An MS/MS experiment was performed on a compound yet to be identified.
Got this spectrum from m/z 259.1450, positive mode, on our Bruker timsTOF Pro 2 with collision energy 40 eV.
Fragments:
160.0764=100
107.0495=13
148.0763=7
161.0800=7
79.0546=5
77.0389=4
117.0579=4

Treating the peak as [M+H-H2O]+ leaves a neutral of 259.1450 + 17.0033 = 276.1483 Da.
Exam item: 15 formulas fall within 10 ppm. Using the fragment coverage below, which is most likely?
C12H21FN2O4 -0.9 ppm, 16%
C13H25O4P -2.7 ppm, 16%
C15H20N2O3 +3.2 ppm, 95%
C9H21N6O2P +7.0 ppm, 95%
C8H17FN8O2 +8.8 ppm, 95%
Coverage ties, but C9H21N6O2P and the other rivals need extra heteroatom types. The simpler C15H20N2O3 is right (+3.2 ppm; RDBE 7).
Going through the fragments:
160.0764 C10H10NO+, loss of C5H9NO
148.0763 C9H10NO+, loss of C6H9NO
117.0579 C8H7N+, loss of C7H12NO2
107.0495 C7H7O+, loss of C8H12N2O
79.0546 C6H7+, loss of C9H12N2O2
77.0389 C6H5+, loss of C9H14N2O2; phenyl
In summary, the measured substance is CC(C)(C)NC(=O)CNC(=O)c1ccc2c(c1)COC2, of composition C15H20N2O3.
